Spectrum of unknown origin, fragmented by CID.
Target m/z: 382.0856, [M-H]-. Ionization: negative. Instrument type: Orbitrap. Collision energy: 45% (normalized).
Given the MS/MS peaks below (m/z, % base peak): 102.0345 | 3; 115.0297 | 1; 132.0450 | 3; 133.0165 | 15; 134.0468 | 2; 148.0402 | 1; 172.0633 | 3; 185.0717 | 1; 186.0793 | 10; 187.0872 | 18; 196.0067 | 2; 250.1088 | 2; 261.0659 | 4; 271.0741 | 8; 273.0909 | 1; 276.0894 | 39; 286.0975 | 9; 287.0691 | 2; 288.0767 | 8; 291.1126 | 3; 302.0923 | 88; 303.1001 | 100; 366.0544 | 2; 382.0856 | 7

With [M-H]- as the ion type, we get M = 382.0856 + 1.0073 = 383.0929.
5 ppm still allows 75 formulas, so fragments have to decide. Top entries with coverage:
C11H21N5O6S2 -1.2 ppm, 88%
C11H16ClF2N7O4 +2.2 ppm, 97%
C11H18F5N3O4S -2.5 ppm, 82%
C10H16F2N7O5P +2.7 ppm, 98%
C19H17N3O4S -2.9 ppm, 99%
Equal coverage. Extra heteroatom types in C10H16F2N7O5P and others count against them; C19H17N3O4S stands (-2.9 ppm, RDBE 13).
Reading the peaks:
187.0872 C11H11N2O-, loss of C8H5NO3S
102.0345 C7H4N-, loss of C12H12N2O4S
For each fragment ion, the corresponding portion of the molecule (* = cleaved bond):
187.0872 *Nc1ccc2c(c1)cc(C)c(=O)n2C
102.0345 *c1ccc(C#N)cc1*
Compound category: Quinolines and derivatives / Quinolones and derivatives
It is NI-57, C19H17N3O4S; SMILES string COc1cc(C#N)ccc1S(=O)(=O)Nc1ccc2c(c1)cc(C)c(=O)n2C.
